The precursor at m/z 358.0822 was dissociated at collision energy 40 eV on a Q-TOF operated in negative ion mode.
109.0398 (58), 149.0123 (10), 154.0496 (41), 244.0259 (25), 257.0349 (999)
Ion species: [M-H]-
Neutral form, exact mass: 359.0893
From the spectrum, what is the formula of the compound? C15H13F4N3O3
Interpreted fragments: 257.0349 C11H5F4N2O-; 109.0398 C5H5N2O-
How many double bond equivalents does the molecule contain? 9
Please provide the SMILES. c1(C2CC(O)CN2C(C)=O)nc(-c2cc(F)ccc2C(F)(F)F)no1
